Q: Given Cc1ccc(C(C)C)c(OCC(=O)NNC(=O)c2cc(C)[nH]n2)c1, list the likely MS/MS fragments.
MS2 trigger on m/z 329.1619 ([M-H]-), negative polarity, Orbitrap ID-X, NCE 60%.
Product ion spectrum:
m/z (Th) = 40.019 41.998 65.014 81.046 82.030 123.057 138.055 139.063 149.097
rel. int. = 0.03 0.03 0.02 0.47 0.04 0.15 0.03 0.05 1.00
